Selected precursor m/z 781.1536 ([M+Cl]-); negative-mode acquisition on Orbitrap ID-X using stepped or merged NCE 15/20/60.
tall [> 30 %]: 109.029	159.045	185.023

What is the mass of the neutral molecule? 746.1847. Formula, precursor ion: C38H34ClO16-. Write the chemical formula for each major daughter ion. 159.045 C10H7O2-, 109.029 C6H5O2-. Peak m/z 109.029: C6H5O2-. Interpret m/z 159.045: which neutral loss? C28H27ClO14. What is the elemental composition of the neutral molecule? C38H34O16. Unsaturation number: 22. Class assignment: Phenylpropanoids and polyketides > 2-arylbenzofuran flavonoids. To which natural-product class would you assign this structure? Shikimates and Phenylpropanoids; Lignans. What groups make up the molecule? ester, phenol, methoxy, benzene ring. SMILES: COC(=O)C(Cc1ccc(O)c(O)c1)OC(=O)C=Cc1ccc(O)c2c1C(C(=O)OC(Cc1ccc(O)c(O)c1)C(=O)OC)C(c1ccc(O)c(O)c1)O2. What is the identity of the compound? Dimethyl lithospermate B. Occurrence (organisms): Salvia przewalskii, Cynoglossum stylosum.
